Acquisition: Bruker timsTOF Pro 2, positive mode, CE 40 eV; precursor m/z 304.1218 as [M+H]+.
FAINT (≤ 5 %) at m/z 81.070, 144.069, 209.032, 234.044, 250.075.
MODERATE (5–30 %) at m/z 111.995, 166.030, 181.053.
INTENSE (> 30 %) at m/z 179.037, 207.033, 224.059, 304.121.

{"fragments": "224.059 C10H11ClN3O+, 207.033 C10H8ClN2O+, 181.053 C9H10ClN2+, 179.037 C9H8ClN2+", "formula": "C16H18ClN3O", "rdbe": "9", "groups": "amide; pyridine; pyrrolidine; imidazole; aryl chloride", "smiles": "CCc1nc2ccc(Cl)cn2c1C(=O)N1C2CCC1CC2"}
